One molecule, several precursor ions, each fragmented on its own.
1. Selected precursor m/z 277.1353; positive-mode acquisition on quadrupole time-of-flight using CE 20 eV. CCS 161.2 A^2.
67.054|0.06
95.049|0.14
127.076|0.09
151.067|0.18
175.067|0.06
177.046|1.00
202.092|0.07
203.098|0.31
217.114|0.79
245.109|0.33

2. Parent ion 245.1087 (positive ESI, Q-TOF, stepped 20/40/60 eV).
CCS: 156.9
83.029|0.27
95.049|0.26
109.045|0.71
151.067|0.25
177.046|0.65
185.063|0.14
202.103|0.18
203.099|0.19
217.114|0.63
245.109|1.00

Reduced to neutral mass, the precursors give 276.1280 from 277.1353 as [M+H]+; 276.1276 from 245.1087 as [M+H-CH3OH]+.
- What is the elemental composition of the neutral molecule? C15H17FN2O2
- Fragmentation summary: from the [M+H-CH3OH]+ precursor, 217.114 C13H14FN2+; 203.099 C12H12FN2+; 177.046 C9H6FN2O+; 151.067 C8H8FN2+; 109.045 C7H6F+
- Candidate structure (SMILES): COCC1(Cc2nc(-c3cc(C)cc(F)c3)no2)CC1
- Best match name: 3-(3-fluoro-5-methylphenyl)-5-{[1-(methoxymethyl)cyclopropyl]methyl}-1,2,4-oxadiazole
